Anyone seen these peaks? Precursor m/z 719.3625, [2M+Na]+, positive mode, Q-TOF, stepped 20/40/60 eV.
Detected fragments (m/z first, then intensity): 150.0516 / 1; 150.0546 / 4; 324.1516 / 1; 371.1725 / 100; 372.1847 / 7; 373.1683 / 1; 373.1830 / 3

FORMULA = C19H25FN2O3
FRAGMENTS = 150.0546 C8H8NO2+
RDBE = 8
SMILES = O=C(CN1CCCC1C(=O)O)NCC1(c2ccc(F)cc2)CCCC1
